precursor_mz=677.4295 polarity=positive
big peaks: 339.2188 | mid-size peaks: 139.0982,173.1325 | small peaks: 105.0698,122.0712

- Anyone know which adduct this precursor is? [2M+H]+
- Formula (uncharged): C20H26N4O
- What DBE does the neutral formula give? 10
- Groups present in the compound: amide, benzene ring
- What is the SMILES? Cc1ccccc1C1(C(=O)NCc2nnc3n2CCC3)CCCCC1
- Which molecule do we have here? 1-(2-methylphenyl)-N-({5H,6H,7H-pyrrolo[2,1-c][1,2,4]triazol-3-yl}methyl)cyclohexane-1-carboxamide
- MS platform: Bruker timsTOF Pro 2
- Which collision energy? stepped 20/40/60 eV
- CCS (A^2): 258.9
